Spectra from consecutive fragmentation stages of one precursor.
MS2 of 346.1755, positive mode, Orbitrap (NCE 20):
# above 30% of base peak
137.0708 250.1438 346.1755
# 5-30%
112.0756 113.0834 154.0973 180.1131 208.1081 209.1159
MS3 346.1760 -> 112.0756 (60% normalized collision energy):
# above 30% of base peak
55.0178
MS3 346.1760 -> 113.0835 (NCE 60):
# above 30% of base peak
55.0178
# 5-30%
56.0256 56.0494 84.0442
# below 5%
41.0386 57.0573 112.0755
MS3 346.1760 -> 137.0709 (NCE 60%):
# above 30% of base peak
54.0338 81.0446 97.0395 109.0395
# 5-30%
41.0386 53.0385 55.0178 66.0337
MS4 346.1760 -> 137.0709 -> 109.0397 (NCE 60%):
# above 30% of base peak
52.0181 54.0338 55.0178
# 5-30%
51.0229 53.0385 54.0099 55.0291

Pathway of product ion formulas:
C18H24N3O4+ -(C12H14N2O3)-> C6H10NO+
C18H24N3O4+ -(C12H13N2O3)-> C6H11NO+
C18H24N3O4+ -(C11H15NO3)-> C7H9N2O+ -(C2H4)-> C5H5N2O+
What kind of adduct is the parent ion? [M+H]+
Provide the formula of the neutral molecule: C18H23N3O4
Compound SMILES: c1ccc(=O)n(CCCNC(=O)C(C)Oc2ccc(OCC)cc2)n1
